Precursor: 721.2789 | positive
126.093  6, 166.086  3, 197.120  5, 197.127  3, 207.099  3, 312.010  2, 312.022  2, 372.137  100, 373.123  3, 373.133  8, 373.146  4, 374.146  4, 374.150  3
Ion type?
[2M+Na]+
What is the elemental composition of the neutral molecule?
C17H23N3O3S
Q: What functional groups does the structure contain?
amide, alcohol, thiophene, pyrimidine
Translate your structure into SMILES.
CC(CO)N(C)C(=O)CCn1cnc2sc3c(c2c1=O)CCCC3
MS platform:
Bruker timsTOF Pro 2
Which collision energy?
20/40/60 eV combined
